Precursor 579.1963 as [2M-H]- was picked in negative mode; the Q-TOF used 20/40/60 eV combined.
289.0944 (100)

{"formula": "C13H14N4O4", "fragments": "289.0944 C13H13N4O4-"}
